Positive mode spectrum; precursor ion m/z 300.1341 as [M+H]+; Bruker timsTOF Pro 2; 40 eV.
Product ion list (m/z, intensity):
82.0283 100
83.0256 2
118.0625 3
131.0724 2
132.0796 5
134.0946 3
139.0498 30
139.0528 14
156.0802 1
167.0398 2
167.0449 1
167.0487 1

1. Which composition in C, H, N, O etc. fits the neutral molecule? C16H17N3O3
2. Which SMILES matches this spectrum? CC1Cc2ccccc2N1C(=O)Cn1ccc(=O)n(C)c1=O
